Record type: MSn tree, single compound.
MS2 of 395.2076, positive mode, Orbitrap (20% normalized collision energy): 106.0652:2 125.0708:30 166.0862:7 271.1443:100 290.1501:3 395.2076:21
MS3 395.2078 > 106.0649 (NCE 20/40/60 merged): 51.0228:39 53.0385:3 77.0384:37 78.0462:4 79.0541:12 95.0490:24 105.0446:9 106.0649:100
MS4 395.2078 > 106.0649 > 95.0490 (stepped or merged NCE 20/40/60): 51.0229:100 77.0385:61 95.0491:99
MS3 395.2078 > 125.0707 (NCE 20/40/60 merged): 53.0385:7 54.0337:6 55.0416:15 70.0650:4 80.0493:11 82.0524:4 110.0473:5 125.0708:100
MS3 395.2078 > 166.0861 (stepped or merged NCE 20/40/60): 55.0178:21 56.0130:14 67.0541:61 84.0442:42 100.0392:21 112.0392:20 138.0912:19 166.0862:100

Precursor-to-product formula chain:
C22H27N4O3+ -(C15H19N3O3)-> C7H8N+
C22H27N4O3+ -(C16H18N2O2)-> C6H9N2O+
C22H27N4O3+ -(C13H15N3O)-> C9H12NO2+
Adduct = [M+H]+
Formula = C22H26N4O3
Smiles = CCc1cnc(OC2CCN(C(=O)C3CC(=O)N(c4ccccc4)C3)CC2)nc1
